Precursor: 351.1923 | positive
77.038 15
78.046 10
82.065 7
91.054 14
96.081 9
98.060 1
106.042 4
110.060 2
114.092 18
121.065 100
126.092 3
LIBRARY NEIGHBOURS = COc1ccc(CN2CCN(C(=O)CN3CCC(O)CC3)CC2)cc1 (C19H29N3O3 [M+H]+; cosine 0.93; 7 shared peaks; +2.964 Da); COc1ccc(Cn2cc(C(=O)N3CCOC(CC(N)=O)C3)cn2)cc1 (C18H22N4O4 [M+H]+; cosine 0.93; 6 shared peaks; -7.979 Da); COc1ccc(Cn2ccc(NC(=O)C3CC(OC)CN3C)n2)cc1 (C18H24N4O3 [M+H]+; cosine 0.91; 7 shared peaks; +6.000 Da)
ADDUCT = [M+H]+
CANDIDATE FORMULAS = C18H26N2O5 (+2.4 ppm), C18H26F4O2 (-5.3 ppm), C11H26F4N6S (-7.3 ppm); 42 CHNOPSFCl formulas within 10 ppm
FORMULA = C18H26N2O5
PRECURSOR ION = C18H27N2O5+
DIAGNOSTIC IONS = 121.065 = methoxybenzyl, 91.054 = benzyl/tropylium, 77.038 = phenyl
SMILES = COCC1(C(=O)O)CCCN1CC(=O)N(C)Cc1ccc(OC)cc1
INSTRUMENT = Bruker timsTOF Pro 2
COLLISION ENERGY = 60 eV
CCS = 180.8
